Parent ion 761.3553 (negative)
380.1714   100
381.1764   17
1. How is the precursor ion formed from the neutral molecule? [2M-H]-
2. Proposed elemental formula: C20H23N5O3
3. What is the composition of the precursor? C40H45N10O6-
4. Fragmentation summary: 380.1714 C20H22N5O3-
5. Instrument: Bruker timsTOF Pro 2
6. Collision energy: 20 eV
7. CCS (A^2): 275.3
